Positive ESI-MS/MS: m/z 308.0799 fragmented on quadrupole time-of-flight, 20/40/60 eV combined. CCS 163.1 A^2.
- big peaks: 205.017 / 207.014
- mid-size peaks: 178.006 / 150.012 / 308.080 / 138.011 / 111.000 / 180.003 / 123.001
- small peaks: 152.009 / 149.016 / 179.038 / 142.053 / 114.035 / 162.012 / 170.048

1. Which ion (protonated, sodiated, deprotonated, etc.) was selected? [M+H]+
2. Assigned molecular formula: C14H14ClN3O3
3. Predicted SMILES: COC(=O)C(C)NC(=O)c1c[nH]nc1-c1ccccc1Cl
